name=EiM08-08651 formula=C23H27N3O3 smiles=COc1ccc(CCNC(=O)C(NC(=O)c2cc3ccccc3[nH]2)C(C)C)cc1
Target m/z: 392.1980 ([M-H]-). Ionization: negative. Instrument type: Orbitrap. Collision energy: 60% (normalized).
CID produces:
abundant (> 30 %): m/z 116.0496 [C8H6N-]
less abundant (5–30 %): m/z 41.9979 [CNO-]; 97.0035; 98.0113; 106.0415; 141.0447 [C9H5N2-]; 141.0658 [C6H9N2O2-]; 159.0551 [C9H7N2O-]; 197.0580 [C11H7N3O-]; 198.0418 [C11H6N2O2-]; 232.0835 [C12H12N2O3-]
low abundance (≤ 5 %): m/z 111.0191; 115.0418 [C8H5N-]; 154.0524; 197.1067 [C13H13N2-]; 240.1121 [C14H14N3O-]
